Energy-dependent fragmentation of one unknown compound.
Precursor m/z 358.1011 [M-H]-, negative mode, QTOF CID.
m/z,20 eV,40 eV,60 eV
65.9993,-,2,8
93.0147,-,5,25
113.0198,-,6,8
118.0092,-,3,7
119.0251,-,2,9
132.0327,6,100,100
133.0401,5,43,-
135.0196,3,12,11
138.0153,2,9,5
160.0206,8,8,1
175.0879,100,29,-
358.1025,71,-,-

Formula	C18H15F2N3O3
Name	3-(2,6-difluorophenyl)-N-[6-(propan-2-yloxy)pyridin-3-yl]-1,2-oxazole-5-carboxamide
Smiles	CC(C)Oc1ccc(NC(=O)c2cc(-c3c(F)cccc3F)no2)cn1
